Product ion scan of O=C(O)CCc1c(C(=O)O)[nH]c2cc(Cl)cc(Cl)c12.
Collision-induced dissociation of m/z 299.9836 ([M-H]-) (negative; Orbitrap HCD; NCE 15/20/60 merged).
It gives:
59.0134  12 C2H3O2-, 147.9958  10 C8H3ClN-, 183.9722  36 C8H4Cl2N-, 212.0031  5 C10H8Cl2N-, 255.9925  100 C11H8Cl2NO2-, 299.9822  22 C12H8Cl2NO4-
